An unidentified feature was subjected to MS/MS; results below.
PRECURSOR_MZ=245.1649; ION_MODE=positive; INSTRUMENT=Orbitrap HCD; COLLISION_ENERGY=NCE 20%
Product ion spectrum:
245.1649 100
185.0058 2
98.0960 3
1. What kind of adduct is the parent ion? [M+H]+
2. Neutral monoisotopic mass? 244.1576
3. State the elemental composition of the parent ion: C15H21N2O+
4. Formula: C15H20N2O
5. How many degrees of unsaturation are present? 7
6. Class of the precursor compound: Lupin alkaloids
7. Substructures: tertiary amine, pyridine, piperidine
8. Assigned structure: O=c1cccc2n1CC1CC2CN2CCCCC12
9. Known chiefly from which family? Fabaceae
